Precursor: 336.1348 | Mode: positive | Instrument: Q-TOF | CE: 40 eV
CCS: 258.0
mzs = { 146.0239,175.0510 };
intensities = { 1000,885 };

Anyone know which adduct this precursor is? [M+H]+. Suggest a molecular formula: C19H17N3O3. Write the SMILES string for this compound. Cc1cccc2c1CCN2C(=O)Cn1c(=O)[nH]c2ccccc2c1=O.
